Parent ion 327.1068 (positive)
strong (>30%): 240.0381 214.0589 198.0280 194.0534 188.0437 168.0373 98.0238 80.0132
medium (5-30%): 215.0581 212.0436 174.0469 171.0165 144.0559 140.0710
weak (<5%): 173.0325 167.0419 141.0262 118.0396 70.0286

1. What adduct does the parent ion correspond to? [M+H]+
2. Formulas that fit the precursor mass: C14H13F3N4O2 (+1.4 ppm), C10H15N8O3P (-2.9 ppm), C12H19FO9 (-5.5 ppm), C14H25Cl2O2P (+8.0 ppm); 69 CHNOPSFCl formulas within 10 ppm
3. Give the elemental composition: C14H13F3N4O2
4. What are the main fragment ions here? 214.0589 C9H7F3N3+, 168.0373 C7H4F2N3+, 98.0238 C4H4NO2+
5. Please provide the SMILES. CC(C)N1C(=O)CC(Nc2nc(C(F)(F)F)ccc2C#N)C1=O
6. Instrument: Bruker timsTOF Pro 2
7. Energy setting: 40 eV
8. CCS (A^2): 170.2
